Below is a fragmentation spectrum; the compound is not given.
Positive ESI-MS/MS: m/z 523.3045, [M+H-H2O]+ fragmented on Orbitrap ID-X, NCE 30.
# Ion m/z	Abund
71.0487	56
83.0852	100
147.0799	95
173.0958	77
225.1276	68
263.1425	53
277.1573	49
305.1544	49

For [M+H-H2O]+ the neutral molecule weighs 523.3045 + 17.0033 = 540.3078.
For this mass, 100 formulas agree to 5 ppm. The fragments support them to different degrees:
C33H45FO3S +0.8 ppm, 100%
C26H37FN10O2 -1.3 ppm, 91%
C32H44O7 -1.7 ppm, 100%
Equal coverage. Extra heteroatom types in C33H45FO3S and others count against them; C32H44O7 stands (-1.7 ppm, RDBE 11).
Product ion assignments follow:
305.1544 C21H21O2+, loss of C11H22O4
277.1573 C20H21O+, loss of C12H22O5
263.1425 C19H19O+, loss of C13H24O5
225.1276 C16H17O+, loss of C16H26O5
173.0958 C12H13O+, loss of C20H30O5
147.0799 C10H11O+, loss of C22H32O5
83.0852 C6H11+, loss of C26H32O6
71.0487 C4H7O+, loss of C28H36O5
Substructure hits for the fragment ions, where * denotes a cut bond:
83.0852 *C1CCCCC1
71.0487 *C(=O)C(C)C
On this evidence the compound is Ciclesonide (C32H44O7), SMILES CC(C)C(=O)OCC(=O)C12OC(C3CCCCC3)OC1CC1C3CCC4=CC(=O)C=CC4(C)C3C(O)CC12C.
Based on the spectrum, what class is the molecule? Pregnane steroids
